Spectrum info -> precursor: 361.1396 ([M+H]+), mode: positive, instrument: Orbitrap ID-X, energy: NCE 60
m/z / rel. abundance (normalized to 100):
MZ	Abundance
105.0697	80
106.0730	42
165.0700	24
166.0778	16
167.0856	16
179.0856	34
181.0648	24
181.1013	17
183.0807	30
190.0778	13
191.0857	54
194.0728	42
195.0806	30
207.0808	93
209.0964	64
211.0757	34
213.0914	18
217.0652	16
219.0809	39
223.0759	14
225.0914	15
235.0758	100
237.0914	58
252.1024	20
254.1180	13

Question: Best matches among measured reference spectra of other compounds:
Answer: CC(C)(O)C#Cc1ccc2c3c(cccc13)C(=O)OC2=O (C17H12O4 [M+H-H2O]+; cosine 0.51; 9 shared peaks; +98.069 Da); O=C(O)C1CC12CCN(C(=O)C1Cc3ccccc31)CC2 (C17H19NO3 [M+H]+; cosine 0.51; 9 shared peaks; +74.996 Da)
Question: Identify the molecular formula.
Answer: C18H20N2O6
Question: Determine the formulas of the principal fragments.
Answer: 237.0914 C16H13O2+, 235.0758 C16H11O2+, 194.0728 C14H10O+
Question: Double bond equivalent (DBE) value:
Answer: 10
Question: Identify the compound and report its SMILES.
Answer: NC(Cc1ccc(O)c(-c2cc(CC(N)C(=O)O)ccc2O)c1)C(=O)O
Question: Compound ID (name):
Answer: L,L-dityrosine
